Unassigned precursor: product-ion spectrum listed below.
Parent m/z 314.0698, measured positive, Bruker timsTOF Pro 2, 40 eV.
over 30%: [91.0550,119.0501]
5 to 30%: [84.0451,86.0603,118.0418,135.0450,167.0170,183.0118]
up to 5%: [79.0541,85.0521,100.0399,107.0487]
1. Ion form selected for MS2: [M+H]+
2. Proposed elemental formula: C13H15NO6S
3. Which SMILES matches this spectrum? O=C(O)C1CN(S(=O)(=O)c2cccc3c2OCC3)CCO1
